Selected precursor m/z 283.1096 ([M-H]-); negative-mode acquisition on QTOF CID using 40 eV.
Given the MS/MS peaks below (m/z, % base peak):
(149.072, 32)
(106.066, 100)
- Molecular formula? C16H16N2O3
- Interpret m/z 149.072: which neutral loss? C8H6O2
- Substructures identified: carboxylic acid; amide; benzene ring; pyridine
- Report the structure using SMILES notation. Cc1ccc(C(=O)NCc2cccc(C(=O)O)c2)c(C)n1
